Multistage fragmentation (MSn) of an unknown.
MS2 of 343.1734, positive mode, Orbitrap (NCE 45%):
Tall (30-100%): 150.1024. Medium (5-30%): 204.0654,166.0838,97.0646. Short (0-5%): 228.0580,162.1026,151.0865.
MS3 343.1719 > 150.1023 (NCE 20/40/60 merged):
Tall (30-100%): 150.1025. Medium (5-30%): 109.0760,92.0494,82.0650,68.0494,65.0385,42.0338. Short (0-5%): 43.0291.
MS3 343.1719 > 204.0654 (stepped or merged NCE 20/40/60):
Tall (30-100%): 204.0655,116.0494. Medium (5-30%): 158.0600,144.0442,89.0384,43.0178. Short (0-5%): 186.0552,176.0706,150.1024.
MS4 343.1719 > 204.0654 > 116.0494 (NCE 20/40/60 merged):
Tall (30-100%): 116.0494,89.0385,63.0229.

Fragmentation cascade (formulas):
C16H22F3N4O+ -(C8H10F3NO)-> C8H12N3+
Adduct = [M+H]+
Formula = C16H21F3N4O
Smiles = Cc1nc(NC(=O)C2CCCN(CC(F)(F)F)C2)cc(C2CC2)n1
